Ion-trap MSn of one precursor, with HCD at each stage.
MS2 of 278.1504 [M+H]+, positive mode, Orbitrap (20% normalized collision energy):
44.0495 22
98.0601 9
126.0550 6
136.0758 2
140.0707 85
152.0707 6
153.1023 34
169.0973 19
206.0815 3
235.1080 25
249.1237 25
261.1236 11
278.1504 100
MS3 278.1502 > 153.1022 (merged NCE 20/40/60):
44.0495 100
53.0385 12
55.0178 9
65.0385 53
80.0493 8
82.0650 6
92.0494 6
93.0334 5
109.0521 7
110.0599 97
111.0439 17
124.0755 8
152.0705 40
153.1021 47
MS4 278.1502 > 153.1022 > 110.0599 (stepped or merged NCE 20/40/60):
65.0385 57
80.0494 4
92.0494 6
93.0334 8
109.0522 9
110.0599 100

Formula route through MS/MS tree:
C14H20N3O3+ -(C6H7NO2)-> C8H13N2O+ -(C2H5N)-> C6H8NO+
formula: C14H19N3O3
smiles: NCCOc1ccc(NC(=O)C2CCC(=O)NC2)cc1
